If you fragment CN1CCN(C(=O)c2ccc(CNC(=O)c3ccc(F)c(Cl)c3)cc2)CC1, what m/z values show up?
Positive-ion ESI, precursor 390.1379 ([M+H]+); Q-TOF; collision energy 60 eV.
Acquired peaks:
89.0390 15
128.9905 19
156.0019 2
156.9855 100
290.0390 2
